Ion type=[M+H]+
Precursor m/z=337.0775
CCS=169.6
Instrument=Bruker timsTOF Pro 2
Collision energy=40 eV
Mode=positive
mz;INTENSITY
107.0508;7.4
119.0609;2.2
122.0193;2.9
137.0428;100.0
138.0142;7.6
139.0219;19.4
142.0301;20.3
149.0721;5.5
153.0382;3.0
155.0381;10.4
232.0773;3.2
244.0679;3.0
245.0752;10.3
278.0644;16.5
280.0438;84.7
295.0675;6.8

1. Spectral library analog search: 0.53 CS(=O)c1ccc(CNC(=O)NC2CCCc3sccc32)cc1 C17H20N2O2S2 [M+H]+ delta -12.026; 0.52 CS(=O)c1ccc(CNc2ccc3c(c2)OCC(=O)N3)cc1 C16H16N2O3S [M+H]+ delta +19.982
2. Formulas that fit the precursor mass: C16H17ClN2O2S (+0.9 ppm), C10H17F4N2O2PS (+5.3 ppm), C13H18Cl2F4O (+9.3 ppm); 108 CHNOPSFCl formulas within 10 ppm
3. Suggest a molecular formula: C16H17ClN2O2S
4. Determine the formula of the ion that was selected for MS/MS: C16H18ClN2O2S+
5. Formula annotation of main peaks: 142.0301 C9H4NO+, 139.0219 C7H7OS+, 137.0428 C8H9S+
6. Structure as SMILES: Clc1ccc(NCc2ccc(S(C)=O)cc2)cc1NC(C)=O
